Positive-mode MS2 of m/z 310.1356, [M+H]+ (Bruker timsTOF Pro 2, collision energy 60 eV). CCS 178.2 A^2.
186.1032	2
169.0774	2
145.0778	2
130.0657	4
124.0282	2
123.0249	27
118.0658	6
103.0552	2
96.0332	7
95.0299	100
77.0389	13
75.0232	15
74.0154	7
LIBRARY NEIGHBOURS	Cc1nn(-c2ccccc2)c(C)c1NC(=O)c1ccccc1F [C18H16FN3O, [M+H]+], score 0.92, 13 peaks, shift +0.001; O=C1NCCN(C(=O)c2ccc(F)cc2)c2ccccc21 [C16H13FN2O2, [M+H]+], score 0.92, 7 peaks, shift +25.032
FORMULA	C18H16FN3O
PRECURSOR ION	C18H17FN3O+
DIAGNOSTIC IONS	77.0389 = phenyl
SMILES	Cc1nn(-c2ccccc2)c(C)c1NC(=O)c1cccc(F)c1
